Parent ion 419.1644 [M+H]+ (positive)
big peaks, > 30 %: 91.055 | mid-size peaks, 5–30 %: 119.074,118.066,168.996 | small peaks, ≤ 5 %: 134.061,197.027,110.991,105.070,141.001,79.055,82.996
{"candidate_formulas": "C21H26N2O5S (+2.1 ppm), C13H22N8O8 (+2.5 ppm), C15H28F2N2O7S (-3.4 ppm), C13H30N4O7S2 (+3.7 ppm); 174 CHNOPSFCl formulas within 10 ppm", "formula": "C21H26N2O5S", "precursor_ion": "C21H27N2O5S+", "fragments": "197.027 C9H9O3S+; 168.996 C7H5O3S+; 119.074 C8H9N+; 118.066 C8H8N+; 110.991 C5H3OS+; 91.055 C7H7+", "smiles": "O=S(=O)(NCc1ccc(CN2CCC(O)C2)cc1)c1cccc2c1OCCCO2", "instrument": "Bruker timsTOF Pro 2", "collision_energy": "60 eV", "ccs": "192.2"}
